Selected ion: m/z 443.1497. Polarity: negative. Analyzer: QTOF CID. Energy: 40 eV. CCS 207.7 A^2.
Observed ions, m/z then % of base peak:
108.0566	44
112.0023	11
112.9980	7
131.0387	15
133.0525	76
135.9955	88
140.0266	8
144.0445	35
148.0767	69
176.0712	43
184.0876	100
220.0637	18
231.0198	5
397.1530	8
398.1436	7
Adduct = [M+HCOO]-
Formula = C21H23ClN4O2
Groups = methoxy; urea; benzene ring; imidazole; aryl chloride
Smiles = N(C(=O)NCc1ccccc1COC)C(c1ccc(Cl)cc1)c1nccn1C
